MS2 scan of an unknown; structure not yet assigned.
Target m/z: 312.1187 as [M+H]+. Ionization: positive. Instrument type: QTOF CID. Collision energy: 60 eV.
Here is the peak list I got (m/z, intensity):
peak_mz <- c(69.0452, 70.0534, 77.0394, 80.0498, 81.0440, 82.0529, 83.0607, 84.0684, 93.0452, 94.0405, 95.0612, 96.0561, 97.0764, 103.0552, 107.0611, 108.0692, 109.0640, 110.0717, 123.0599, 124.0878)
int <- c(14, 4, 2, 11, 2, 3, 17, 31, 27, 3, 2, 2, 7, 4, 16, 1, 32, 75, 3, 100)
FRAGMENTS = 110.0717 C5H8N3+, 93.0452 C5H5N2+, 83.0607 C4H7N2+
FORMULA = C14H18FN3O2S
GROUPS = aniline nitrogen; sulfonamide; benzene ring; pyrazole; aryl fluoride
SMILES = CCc1nn(C)cc1NS(=O)(=O)c1cc(C)c(F)c(C)c1
